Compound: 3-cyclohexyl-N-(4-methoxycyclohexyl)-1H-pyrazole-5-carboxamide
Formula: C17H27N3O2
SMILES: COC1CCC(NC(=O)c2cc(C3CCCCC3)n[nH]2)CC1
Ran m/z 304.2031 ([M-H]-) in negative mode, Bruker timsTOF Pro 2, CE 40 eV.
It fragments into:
81.0452 5 [C4H5N2-]
106.0656 3 [C7H8N-]
108.0815 2 [C7H10N-]
147.0923 10 [C9H11N2-]
149.1086 100 [C9H13N2-]
304.2037 12 [C17H26N3O2-]
Ion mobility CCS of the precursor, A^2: 190.8
